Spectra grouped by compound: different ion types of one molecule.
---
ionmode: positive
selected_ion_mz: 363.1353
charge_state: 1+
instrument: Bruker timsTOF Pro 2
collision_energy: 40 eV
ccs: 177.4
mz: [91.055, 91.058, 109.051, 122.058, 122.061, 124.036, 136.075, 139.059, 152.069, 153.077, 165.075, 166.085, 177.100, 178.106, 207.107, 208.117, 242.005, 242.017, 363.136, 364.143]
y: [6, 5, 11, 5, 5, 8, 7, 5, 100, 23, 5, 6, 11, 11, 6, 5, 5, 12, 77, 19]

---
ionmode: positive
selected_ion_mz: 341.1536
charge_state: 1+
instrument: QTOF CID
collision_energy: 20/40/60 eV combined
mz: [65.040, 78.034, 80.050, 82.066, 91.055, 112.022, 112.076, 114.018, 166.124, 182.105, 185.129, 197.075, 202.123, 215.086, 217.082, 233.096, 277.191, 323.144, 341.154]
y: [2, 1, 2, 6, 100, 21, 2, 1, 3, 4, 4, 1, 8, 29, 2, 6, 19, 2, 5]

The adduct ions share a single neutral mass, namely 340.1461 from 363.1353 as [M+Na]+, 340.1463 from 341.1536 as [M+H]+.
formula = C16H24N2O4S
fragments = from the [M+Na]+ precursor, 177.100 C8H14N2NaO+; 153.077 C6H12NNaO2+; 152.069 C6H11NNaO2+; 136.075 C8H10NO+; 124.036 C4H7NNaO2+
smiles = O=C(NCCCO)C1CCN(S(=O)(=O)Cc2ccccc2)CC1
